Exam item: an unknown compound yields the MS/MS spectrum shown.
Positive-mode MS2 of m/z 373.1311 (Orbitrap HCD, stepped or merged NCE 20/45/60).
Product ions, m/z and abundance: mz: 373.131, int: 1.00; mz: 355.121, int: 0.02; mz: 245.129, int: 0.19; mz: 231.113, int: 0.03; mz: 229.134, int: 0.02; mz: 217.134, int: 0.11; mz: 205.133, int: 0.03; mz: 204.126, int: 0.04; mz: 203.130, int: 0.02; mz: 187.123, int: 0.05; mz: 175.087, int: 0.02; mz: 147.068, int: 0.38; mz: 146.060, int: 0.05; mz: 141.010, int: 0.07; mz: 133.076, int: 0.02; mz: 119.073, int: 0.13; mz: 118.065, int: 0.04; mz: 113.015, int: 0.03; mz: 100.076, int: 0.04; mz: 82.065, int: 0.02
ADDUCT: [M+H]+
NEUTRAL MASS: 372.1241
PRECURSOR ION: C20H22ClN2O3+
FRAGMENTS: 245.129 C14H17N2O2+; 217.134 C13H17N2O+; 187.123 C12H15N2+; 141.010 C7H6ClO+; 119.073 C8H9N+
FORMULA: C20H21ClN2O3
RDBE: 11
GROUPS: amide; lactam; benzene ring; aryl chloride
SMILES: Cc1ccc(NC(=O)COc2ccc(Cl)cc2)cc1N1CCCCC1=O
